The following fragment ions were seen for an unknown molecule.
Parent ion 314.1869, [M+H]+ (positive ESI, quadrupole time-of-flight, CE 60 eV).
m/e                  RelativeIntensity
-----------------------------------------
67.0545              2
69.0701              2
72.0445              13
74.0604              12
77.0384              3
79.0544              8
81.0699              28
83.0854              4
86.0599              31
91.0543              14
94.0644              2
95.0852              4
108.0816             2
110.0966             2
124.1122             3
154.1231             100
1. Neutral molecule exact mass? 313.1790
2. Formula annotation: C18H23N3O2
3. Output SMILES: c1ccc(Cc2noc(CN3CCOC4CCCCC43)n2)cc1
